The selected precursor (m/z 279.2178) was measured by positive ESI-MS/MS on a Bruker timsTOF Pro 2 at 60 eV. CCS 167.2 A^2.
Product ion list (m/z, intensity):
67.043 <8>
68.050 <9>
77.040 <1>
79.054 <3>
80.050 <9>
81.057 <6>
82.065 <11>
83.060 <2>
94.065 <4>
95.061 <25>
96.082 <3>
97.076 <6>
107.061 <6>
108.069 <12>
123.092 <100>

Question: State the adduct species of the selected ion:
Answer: [M+H]+
Question: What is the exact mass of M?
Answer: 278.2107
Question: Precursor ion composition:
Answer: C15H27N4O+
Question: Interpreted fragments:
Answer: 123.092 C7H11N2+, 108.069 C6H8N2+, 95.061 C5H7N2+, 82.065 C5H8N+, 68.050 C4H6N+
Question: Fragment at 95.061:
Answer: C5H7N2+
Question: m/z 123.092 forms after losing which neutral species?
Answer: C8H16N2O
Question: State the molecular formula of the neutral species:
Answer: C15H26N4O
Question: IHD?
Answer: 5
Question: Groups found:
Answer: amide; tertiary amine; pyrazole
Question: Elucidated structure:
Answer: CCc1nn(C)cc1CN1CCCC(CC(N)=O)CC1
